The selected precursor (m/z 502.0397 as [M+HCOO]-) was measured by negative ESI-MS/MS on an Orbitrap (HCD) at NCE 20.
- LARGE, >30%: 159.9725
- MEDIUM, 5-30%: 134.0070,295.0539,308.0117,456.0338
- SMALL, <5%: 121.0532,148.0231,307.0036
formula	C22H17Cl2N3O2S
fragments	456.0338 C22H16Cl2N3O2S-, 159.9725 C6H4Cl2N-, 134.0070 C7H4NS-
name	diflapolin
smiles	Cc1cc(OCc2nc3ccccc3s2)ccc1NC(=O)Nc1ccc(Cl)c(Cl)c1
